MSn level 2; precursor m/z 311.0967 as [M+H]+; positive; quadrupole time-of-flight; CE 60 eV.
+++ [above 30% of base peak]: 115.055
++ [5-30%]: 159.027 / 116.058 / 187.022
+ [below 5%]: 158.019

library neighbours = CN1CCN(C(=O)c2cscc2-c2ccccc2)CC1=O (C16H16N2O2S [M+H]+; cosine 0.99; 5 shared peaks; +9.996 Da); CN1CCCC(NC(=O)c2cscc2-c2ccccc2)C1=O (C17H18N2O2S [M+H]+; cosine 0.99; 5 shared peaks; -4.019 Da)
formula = C16H14N4OS
fragments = 187.022 C11H7OS+; 159.027 C10H7S+
smiles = O=C(c1sccc1-c1ccccc1)N1CC(n2ccnn2)C1
